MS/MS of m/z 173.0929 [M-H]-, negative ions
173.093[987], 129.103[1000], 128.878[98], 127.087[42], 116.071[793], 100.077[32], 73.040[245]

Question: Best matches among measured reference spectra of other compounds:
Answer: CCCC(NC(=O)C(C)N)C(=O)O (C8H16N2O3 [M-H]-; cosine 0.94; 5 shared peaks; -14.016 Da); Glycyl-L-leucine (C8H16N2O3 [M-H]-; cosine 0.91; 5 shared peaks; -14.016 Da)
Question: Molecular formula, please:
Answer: C7H14N2O3
Question: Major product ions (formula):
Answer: 129.103 C6H13N2O-; 127.087 C6H11N2O-; 116.071 C5H10NO2-; 100.077 C5H10NO-; 73.040 C2H5N2O-
Question: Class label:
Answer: Carboxylic acids and derivatives / Amino acids, peptides, and analogues
Question: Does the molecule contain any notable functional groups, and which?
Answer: carboxylic acid, amide, primary amine
Question: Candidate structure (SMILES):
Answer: CC(C)C(NC(=O)CN)C(=O)O
Question: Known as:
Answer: Glycyl-L-valine
Question: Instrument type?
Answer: Orbitrap ID-X
Question: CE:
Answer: stepped or merged NCE 20/30/60
